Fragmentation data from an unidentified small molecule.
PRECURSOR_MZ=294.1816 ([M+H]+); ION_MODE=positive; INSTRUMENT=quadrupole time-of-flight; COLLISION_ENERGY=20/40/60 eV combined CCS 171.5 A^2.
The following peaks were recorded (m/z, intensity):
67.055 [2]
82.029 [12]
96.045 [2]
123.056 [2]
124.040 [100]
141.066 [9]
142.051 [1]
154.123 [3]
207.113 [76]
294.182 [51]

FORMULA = C15H23N3O3
SMILES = Cc1nc(C(=O)NC2CCCC2N2CCC(O)C2)c(C)o1
